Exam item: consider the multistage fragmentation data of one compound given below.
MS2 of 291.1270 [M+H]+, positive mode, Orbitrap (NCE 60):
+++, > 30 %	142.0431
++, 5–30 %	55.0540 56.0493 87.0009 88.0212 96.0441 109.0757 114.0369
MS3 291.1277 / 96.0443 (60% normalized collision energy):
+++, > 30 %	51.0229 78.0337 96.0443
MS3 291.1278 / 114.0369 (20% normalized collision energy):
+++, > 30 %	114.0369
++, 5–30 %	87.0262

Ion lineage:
C14H19N4OS+, minus C9H13N3S gives C5H6NO+
{"formula": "C14H18N4OS", "smiles": "CCc1nsc(N2CCC(Oc3ccccn3)CC2)n1", "name": "2-{[1-(3-ethyl-1,2,4-thiadiazol-5-yl)piperidin-4-yl]oxy}pyridine"}
